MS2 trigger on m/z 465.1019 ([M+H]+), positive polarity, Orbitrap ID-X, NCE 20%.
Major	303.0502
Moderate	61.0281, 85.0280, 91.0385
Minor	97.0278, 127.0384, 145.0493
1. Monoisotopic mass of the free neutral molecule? 464.0955
2. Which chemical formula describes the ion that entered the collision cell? C21H21O12+
3. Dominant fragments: 303.0502 C15H11O7+, 91.0385 C3H7O3+, 85.0280 C4H5O2+
4. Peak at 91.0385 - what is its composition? C3H7O3+
5. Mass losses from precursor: C6H10O5 (an anhydrohexose) to 303.0502
6. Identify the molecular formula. C21H20O12
7. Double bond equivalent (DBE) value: 12
8. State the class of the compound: Flavonoids / Flavonoid glycosides
9. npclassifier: Shikimates and Phenylpropanoids > Flavonoids > Flavonols
10. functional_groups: phenol, alcohol, glycoside, benzene ring
11. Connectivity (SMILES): O=c1c(OC2OC(CO)C(O)C(O)C2O)c(-c2ccc(O)c(O)c2)oc2cc(O)cc(O)c12
